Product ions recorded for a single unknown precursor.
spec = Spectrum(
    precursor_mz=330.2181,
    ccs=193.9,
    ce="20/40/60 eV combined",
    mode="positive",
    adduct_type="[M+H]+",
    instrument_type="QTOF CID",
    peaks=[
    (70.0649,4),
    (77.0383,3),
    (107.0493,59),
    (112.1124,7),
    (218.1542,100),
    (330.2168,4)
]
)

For [M+H]+ the neutral molecule weighs 330.2181 - 1.0073 = 329.2108.
Of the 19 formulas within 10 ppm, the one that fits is C19H27N3O2 (+1.5 ppm, RDBE 8).
Product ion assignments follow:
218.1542 C14H20NO+, loss of C5H8N2O
112.1124 C7H14N+, loss of C12H14N2O2
107.0493 C7H7O+, loss of C12H21N3O; hydroxybenzyl
77.0383 C6H5+, loss of C13H23N3O2; phenyl
70.0649 C4H8N+, loss of C15H20N2O2
Cleaved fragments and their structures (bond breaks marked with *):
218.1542 *CN1CCC(CCc2ccc(O)cc2)CC1
107.0493 *Cc1ccc(O)cc1
77.0383 *c1ccc(*)cc1
So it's CC(C)c1nnc(CN2CCC(CCc3ccc(O)cc3)CC2)o1, which fits C19H27N3O2.
